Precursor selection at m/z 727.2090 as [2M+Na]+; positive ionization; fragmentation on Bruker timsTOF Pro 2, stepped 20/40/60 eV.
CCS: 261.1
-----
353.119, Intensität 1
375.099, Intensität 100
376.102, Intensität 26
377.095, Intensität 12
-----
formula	C16H20N2O5S
